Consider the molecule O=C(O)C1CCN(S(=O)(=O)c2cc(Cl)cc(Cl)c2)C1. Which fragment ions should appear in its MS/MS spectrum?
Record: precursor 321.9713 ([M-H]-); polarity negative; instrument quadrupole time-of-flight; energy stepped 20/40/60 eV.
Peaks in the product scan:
277.981, 100.0 "C10H10Cl2NO2S-"
208.923, 29.5 "C6H3Cl2O2S-"
144.961, 16.8 "C6H3Cl2-"
223.934, 14.3 "C6H4Cl2NO2S-"
321.971, 12.4 "C11H10Cl2NO4S-"
159.972, 6.4
214.020, 3.1
